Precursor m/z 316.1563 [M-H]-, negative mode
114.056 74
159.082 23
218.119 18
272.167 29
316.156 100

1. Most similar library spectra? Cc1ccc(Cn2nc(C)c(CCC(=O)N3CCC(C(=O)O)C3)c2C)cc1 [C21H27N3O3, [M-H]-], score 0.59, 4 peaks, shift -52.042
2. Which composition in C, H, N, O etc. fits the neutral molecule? C18H23NO4
3. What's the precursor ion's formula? C18H22NO4-
4. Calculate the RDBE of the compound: 8
5. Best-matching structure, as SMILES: COc1ccc2c(c1)CCCC2CC(=O)N1CCC(C(=O)O)C1
6. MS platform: Bruker timsTOF Pro 2
7. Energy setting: 20/40/60 eV combined
8. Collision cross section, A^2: 175.7
